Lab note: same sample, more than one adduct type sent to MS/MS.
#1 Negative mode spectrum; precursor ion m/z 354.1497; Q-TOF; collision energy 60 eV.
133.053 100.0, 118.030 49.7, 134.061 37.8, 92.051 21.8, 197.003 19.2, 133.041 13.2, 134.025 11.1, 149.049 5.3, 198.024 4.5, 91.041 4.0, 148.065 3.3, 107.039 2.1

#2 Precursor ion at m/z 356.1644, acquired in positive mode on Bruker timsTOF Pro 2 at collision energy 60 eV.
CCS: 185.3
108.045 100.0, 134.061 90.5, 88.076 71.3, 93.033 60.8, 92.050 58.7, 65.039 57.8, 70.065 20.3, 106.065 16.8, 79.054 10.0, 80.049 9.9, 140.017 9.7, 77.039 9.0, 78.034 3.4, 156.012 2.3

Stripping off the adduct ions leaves 355.1570 from 354.1497 as [M-H]-, 355.1571 from 356.1644 as [M+H]+.
Write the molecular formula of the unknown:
C16H25N3O4S
Main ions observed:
from the [M+H]+ precursor, 134.061 C8H8NO+, 93.033 C6H5O+, 92.050 C6H6N+, 88.076 C4H10NO+, 65.039 C5H5+
Which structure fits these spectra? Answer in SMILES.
CC(=O)Nc1ccc(S(=O)(=O)NCC(C)(C)N2CCOCC2)cc1
What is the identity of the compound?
N-(4-{[2-methyl-2-(morpholin-4-yl)propyl]sulfamoyl}phenyl)acetamide
